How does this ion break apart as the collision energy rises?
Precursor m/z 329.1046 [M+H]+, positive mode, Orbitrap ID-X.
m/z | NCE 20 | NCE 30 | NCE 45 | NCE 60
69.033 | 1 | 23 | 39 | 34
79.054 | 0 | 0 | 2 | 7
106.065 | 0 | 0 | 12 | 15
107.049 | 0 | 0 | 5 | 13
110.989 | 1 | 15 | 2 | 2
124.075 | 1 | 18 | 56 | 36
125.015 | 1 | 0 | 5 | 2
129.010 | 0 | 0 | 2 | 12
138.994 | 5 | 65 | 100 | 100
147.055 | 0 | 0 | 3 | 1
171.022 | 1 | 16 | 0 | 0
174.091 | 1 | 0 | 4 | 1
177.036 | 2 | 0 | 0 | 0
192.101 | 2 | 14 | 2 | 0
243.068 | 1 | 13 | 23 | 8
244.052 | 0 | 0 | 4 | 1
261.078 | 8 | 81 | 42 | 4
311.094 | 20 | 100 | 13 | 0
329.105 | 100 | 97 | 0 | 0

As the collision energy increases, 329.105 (C18H18ClN2O2+) gives way to 138.994 (C7H4ClO+) as the dominant ion.
Fragments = 311.094 C18H16ClN2O+, 261.078 C14H14ClN2O+, 243.068 C14H12ClN2+, 138.994 C7H4ClO+, 107.049 C7H7O+, 106.065 C7H8N+, 69.033 C4H5O+
Formula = C18H17ClN2O2
Name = 3-chloro-N-{3-[(cyclopropylcarbonyl)amino]-2-methylphenyl}benzamide
Smiles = Cc1c(NC(=O)c2cccc(Cl)c2)cccc1NC(=O)C1CC1
